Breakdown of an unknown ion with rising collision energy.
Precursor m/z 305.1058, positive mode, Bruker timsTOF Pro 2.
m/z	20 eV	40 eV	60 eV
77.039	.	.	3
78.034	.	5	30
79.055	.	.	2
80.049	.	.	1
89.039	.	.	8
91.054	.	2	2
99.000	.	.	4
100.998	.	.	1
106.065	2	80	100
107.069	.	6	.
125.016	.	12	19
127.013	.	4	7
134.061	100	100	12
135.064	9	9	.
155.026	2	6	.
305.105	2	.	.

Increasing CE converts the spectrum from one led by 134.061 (C8H8NO+) to one led by 106.065 (C7H8N+).
Adduct	[M+H]+
Formula	C16H17ClN2O2
Name	N-[(2-chloro-6-methoxyphenyl)methyl]-3-(pyridin-2-yl)propanamide
Smiles	COc1cccc(Cl)c1CNC(=O)CCc1ccccn1
